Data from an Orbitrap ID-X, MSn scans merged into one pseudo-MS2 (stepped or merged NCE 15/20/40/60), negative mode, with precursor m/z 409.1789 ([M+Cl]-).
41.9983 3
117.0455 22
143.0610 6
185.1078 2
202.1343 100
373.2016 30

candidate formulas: C15H30N6O3S (-1.4 ppm), C23H34S2 (-1.9 ppm), C23H26N4O (-3.1 ppm), C17H31ClF4N2 (-4.5 ppm); 26 CHNOPSFCl formulas within 5 ppm
formula: C23H26N4O
fragments: 373.2016 C23H25N4O-, 202.1343 C12H16N3-, 117.0455 C7H5N2-
rdbe: 13
class: Organoheterocyclic compounds / Indoles and derivatives
smiles: CC(C)CC(NC(=O)Cc1cn(C)c2ccccc12)c1nc2ccccc2[nH]1
